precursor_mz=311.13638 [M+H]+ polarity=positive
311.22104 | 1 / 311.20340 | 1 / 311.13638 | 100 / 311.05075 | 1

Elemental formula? C16H17F3N2O
Instrument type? Orbitrap ID-X
Collision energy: 20% (normalized)
